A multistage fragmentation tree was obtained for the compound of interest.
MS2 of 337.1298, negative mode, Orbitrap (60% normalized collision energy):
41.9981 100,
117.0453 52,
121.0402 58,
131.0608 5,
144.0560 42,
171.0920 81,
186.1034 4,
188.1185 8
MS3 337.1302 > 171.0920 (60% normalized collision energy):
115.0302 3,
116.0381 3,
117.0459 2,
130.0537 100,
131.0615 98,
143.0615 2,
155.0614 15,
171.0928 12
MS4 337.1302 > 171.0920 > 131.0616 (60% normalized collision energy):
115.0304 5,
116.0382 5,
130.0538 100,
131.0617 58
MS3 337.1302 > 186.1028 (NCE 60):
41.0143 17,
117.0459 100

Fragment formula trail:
C18H17N4O3- -(C7H6N2O3)-> C11H11N2- -(C3H4)-> C8H7N2-
C18H17N4O3- -(C7H5NO3)-> C11H12N3-
Question: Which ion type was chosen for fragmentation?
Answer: [M-H]-
Question: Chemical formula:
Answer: C18H18N4O3
Question: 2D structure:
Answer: CC(C)C(NC(=O)c1ccc(C(=O)O)cn1)c1nc2ccccc2[nH]1
